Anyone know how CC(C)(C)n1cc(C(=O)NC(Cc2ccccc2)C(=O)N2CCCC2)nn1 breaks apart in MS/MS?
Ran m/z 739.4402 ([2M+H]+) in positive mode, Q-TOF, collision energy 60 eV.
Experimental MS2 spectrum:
# m/z (Th), rel_int
271.154, 100
215.093, 96
144.091, 27
72.079, 26
160.076, 14
Ion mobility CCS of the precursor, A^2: 256.2
